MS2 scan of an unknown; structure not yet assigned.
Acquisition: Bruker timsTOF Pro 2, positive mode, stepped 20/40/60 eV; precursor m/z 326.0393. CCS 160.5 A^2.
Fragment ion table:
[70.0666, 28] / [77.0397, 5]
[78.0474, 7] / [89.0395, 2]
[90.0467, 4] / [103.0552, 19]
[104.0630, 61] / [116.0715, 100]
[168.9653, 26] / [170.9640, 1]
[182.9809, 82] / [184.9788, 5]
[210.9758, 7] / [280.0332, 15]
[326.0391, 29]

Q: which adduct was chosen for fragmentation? [M+H]+
Interpreted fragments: 280.0332 C13H15BrNO+; 210.9758 C9H8BrO+; 182.9809 C8H8Br+; 168.9653 C7H6Br+; 116.0715 C5H10NO2+; 104.0630 C8H8+; 103.0552 C8H7+; 70.0666 C4H8N+
What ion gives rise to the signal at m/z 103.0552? C8H7+
In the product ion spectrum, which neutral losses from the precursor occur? CH2O2 (formic acid (or H2O + CO)) to 280.0332
Which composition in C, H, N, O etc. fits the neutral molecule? C14H16BrNO3
Ring/double-bond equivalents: 7
Report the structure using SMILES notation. O=C(O)C1CCCN1C(=O)CCc1ccccc1Br
Compound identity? (2R)-1-[3-(2-bromophenyl)propanoyl]pyrrolidine-2-carboxylic acid
